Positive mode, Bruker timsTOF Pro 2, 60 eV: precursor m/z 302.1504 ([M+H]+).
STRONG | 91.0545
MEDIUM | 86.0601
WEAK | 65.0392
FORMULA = C16H19N3O3
SMILES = C1OCCN(C(=O)C(CC)c2ccccc2)C1c1ncon1
